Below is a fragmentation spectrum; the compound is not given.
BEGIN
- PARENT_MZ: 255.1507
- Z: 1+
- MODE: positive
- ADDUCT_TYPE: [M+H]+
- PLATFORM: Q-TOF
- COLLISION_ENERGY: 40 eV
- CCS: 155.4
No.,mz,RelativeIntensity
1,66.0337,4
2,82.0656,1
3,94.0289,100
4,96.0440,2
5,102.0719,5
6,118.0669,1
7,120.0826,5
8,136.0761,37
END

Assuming [M+H]+, what neutral mass results? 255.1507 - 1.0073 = 254.1434 Da.
Of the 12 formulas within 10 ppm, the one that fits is C13H19FN2O2 (+1.4 ppm, RDBE 5).
Subformula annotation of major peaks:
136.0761 C8H10NO+, loss of C5H10FNO
120.0826 C5H11FNO+, loss of C8H9NO
102.0719 C5H9FN+, loss of C8H11NO2
94.0289 C5H4NO+, loss of C8H16FNO
66.0337 C4H4N+, loss of C9H16FNO2
Top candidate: [(2S,4S)-4-fluoro-1-[1-(propan-2-yl)-1H-pyrrole-2-carbonyl]pyrrolidin-2-yl]methanol, C13H19FN2O2, SMILES CC(C)n1cccc1C(=O)N1CC(F)CC1CO
